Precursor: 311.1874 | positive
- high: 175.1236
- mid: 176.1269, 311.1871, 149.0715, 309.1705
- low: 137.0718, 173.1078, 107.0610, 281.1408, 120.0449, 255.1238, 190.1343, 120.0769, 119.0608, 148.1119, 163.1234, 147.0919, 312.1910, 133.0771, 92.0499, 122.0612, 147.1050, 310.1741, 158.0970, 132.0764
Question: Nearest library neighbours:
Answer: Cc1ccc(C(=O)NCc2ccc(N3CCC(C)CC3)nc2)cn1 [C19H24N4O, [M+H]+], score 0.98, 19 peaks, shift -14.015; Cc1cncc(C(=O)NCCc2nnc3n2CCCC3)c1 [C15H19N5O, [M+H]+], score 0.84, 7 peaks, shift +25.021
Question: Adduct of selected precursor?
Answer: [M+H]+
Question: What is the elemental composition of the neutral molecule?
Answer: C18H22N4O
Question: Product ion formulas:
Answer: 175.1236 C11H15N2+; 173.1078 C11H13N2+; 149.0715 C8H9N2O+; 137.0718 C7H9N2O+; 107.0610 C6H7N2+
Question: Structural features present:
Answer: amide, pyridine, piperidine
Question: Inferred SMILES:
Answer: Cc1ccc(C(=O)NCc2ccc(N3CCCCC3)nc2)cn1
Question: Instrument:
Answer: Bruker timsTOF Pro 2
Question: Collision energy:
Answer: 40 eV
Question: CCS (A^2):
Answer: 184.8
